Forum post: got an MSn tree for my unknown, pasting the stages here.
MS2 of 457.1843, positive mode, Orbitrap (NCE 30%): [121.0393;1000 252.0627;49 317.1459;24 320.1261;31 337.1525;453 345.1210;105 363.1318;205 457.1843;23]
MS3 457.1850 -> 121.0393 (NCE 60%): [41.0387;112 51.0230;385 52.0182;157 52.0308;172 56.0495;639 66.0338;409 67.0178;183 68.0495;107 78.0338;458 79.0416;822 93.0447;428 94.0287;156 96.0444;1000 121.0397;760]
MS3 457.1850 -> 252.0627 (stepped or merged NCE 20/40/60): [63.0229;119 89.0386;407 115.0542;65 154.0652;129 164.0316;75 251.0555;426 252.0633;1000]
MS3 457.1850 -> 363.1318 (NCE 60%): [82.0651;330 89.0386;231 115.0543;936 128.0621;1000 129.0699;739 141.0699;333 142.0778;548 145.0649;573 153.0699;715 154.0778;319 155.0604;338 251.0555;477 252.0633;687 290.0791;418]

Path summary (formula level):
C24H24F3N4O2+ -(C18H19F3N2O)-> C6H5N2O+
C24H24F3N4O2+ -(C11H15N3O)-> C13H9F3NO+
C24H24F3N4O2+ -(C5H6N2)-> C19H18F3N2O2+
Adduct	[M+H]+
Formula	C24H23F3N4O2
Class	Organoheterocyclic compounds > Piperidines > Benzylpiperidines
Smiles	N(C(=O)N1CCC(Cc2cccc(Oc3ccc(C(F)(F)F)cn3)c2)CC1)c1cccnc1
Name	1-Piperidinecarboxamide, N-3-pyridinyl-4-[3-[5-(trifluoromethyl)-2-pyridinyl]oxy]phenyl]methyl]-
